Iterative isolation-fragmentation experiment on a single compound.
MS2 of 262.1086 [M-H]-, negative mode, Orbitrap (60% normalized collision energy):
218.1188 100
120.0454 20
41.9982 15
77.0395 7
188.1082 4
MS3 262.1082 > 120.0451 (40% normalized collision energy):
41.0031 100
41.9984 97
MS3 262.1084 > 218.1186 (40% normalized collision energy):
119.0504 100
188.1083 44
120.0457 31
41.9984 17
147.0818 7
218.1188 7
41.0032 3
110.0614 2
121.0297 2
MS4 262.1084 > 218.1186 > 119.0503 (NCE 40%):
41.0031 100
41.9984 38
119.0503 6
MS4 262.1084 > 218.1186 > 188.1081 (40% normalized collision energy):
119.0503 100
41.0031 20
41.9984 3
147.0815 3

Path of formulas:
C14H16NO4- -(C7H10O3)-> C7H6NO-
C14H16NO4- -(CO2)-> C13H16NO2- -(CH2O)-> C12H14NO-
Anyone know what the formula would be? C14H17NO4
Structure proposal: CC1(C)OCCC1NC(=O)c1ccc(C(=O)O)cc1
